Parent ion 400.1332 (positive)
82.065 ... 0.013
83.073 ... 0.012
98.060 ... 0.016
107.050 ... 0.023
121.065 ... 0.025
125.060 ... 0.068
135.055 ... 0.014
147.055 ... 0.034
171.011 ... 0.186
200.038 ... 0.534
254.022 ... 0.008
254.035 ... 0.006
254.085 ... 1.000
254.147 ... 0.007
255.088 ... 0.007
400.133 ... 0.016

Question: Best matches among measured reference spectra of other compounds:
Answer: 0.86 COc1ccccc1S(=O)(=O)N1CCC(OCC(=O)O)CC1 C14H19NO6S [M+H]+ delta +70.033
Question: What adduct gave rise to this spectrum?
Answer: [M+H]+
Question: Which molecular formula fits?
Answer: C20H21N3O4S
Question: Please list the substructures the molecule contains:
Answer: methoxy, sulfonamide, benzene ring, piperidine, pyrimidine
Question: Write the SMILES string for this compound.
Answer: COc1cccc(S(=O)(=O)N2CCCC(n3cnc4ccccc4c3=O)C2)c1
Question: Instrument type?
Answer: Orbitrap ID-X
Question: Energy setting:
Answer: NCE 30%
